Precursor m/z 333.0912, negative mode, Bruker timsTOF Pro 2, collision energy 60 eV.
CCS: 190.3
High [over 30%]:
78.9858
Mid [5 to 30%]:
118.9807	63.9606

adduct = [M-H]-
formula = C16H18N2O4S
groups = amide; sulfone; benzene ring
smiles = C1CC1(CNC(=O)c1coc(CS(C)(=O)=O)n1)c1ccccc1
